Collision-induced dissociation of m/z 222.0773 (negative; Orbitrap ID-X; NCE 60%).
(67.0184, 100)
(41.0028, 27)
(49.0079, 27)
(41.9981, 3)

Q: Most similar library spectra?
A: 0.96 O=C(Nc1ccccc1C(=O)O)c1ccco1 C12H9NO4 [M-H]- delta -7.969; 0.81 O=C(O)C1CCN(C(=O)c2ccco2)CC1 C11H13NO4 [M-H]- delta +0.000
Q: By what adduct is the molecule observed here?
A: [M-H]-
Q: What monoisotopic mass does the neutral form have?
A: 223.0845
Q: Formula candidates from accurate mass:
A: C11H13NO4 (+0.5 ppm), C9H15F2NOS (+1.5 ppm), C6H14ClN5O2 (+4.4 ppm), C8H14FNO5 (-4.6 ppm)
Q: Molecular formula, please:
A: C11H13NO4
Q: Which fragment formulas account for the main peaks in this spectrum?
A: 67.0184 C4H3O-; 49.0079 C4H-; 41.0028 C2HO-
Q: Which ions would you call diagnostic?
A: 41.9981 = cyanate
Q: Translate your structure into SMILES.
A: O=C(O)C1CCCN(C(=O)c2ccco2)C1
